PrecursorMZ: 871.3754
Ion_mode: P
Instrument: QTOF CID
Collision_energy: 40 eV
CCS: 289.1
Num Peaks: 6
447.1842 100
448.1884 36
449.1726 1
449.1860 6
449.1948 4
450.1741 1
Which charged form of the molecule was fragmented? [2M+Na]+. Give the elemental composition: C23H28N4O2S.
